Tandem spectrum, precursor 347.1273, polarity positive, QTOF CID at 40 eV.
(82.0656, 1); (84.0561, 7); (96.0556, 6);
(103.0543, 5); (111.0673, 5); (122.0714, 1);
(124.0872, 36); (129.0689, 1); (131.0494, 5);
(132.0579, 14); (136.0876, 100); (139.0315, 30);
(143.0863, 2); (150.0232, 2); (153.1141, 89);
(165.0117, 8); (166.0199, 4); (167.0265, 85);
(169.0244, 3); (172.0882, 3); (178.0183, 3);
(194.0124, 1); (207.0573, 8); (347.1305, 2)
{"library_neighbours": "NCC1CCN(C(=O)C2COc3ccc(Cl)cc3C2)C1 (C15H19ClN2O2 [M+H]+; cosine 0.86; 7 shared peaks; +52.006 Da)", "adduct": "[M+H]+", "candidate_formulas": "C17H19ClN4O2 (+1.1 ppm), C10H16ClFN10O (+5.5 ppm), C16H20F2O6 (-8.0 ppm), C8H20F2N8OS2 (+8.9 ppm); 87 CHNOPSFCl formulas within 10 ppm", "formula": "C17H19ClN4O2", "fragments": "167.0265 C9H8ClO+, 165.0117 C9H6ClO+, 153.1141 C7H13N4+, 139.0315 C8H8Cl+, 136.0876 C7H10N3+, 124.0872 C6H10N3+, 96.0556 C4H6N3+, 84.0561 C3H6N3+", "groups": "amide, benzene ring, aryl chloride", "smiles": "Cc1nnc(CNC(=O)C2CCOc3ccc(Cl)cc32)n1C1CC1"}
